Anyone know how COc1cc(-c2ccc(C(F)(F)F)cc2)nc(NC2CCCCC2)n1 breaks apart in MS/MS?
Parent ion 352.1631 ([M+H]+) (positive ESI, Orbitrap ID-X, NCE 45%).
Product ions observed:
55.0540: 24, 57.0446: 3, 83.0852: 12, 214.0477: 25, 253.0592: 3, 268.1274: 6, 270.0854: 100
